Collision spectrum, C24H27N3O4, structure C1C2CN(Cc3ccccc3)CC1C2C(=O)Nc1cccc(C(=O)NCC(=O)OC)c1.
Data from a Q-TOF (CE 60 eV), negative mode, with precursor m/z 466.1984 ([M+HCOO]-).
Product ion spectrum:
ABUNDANT [above 30% of base peak]: [175.051 [C9H7N2O2-],131.061 [C8H7N2-],147.057 [C8H7N2O-]]
LESS ABUNDANT [5-30%]: [344.178 [C22H22N3O-],330.160 [C21H20N3O-],207.077 [C10H11N2O3-],145.041 [C8H5N2O-],148.040 [C8H6NO2-],388.166 [C23H22N3O3-],305.166 [C20H21N2O-],117.046 [C7H5N2-],333.160 [C21H21N2O2-]]
